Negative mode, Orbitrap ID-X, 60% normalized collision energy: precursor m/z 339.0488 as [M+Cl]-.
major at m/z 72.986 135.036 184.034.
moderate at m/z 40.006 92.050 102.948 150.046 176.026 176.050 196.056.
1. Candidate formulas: C14H13FN4OS (0.0 ppm), C7H21N4O3PS2 (+0.4 ppm), C10H18F2O6S (+0.6 ppm), C13H15ClF2N2O2 (+1.3 ppm), C9H17FO10 (-3.9 ppm); 29 CHNOPSFCl formulas within 5 ppm
2. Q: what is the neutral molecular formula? C14H13FN4OS
3. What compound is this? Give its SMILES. S=C(NNC(=O)Nc1ccccc1)Nc1ccc(F)cc1
